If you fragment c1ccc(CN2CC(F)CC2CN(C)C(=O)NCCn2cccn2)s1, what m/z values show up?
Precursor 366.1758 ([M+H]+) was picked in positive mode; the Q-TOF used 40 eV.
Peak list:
S, above 30% of base peak: [97.0113]
M, 5-30%: [101.0719 [C4H9N2O+], 138.0669 [C6H8N3O+], 198.0759 [C10H13FNS+]]
W, below 5%: [95.0612, 102.0723 [C5H9FN+], 202.1355 [C9H17FN3O+], 229.1177 [C11H18FN2S+]]
